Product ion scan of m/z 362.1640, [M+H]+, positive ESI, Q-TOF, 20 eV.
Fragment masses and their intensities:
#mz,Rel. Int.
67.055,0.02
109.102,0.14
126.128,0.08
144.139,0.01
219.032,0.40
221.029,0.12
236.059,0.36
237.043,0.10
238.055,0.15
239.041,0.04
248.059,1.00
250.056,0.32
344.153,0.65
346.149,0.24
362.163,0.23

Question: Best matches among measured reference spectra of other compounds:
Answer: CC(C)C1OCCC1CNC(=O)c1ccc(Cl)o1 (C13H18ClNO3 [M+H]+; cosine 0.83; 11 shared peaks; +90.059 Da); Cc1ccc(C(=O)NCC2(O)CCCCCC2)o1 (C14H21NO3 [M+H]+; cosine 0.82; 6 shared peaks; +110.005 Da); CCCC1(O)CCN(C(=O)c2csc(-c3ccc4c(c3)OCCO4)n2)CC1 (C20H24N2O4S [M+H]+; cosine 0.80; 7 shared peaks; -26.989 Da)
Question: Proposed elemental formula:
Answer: C19H24ClN3O2
Question: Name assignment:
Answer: 1-[2-(3-chlorophenyl)-5-methyl-1H-imidazole-4-carbonyl]-4-propylpiperidin-4-ol
Question: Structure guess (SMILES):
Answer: CCCC1(O)CCN(C(=O)c2nc(-c3cccc(Cl)c3)[nH]c2C)CC1
